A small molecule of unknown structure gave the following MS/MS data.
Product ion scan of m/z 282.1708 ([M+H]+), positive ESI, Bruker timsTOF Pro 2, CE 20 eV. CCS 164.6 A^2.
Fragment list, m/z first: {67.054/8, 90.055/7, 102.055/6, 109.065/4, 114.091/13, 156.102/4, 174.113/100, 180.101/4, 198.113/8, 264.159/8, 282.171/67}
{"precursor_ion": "C15H24NO4+", "formula": "C15H23NO4", "smiles": "C(=O)(O)CCN(C(=O)CC1C=CCC1)C1CCOCC1"}
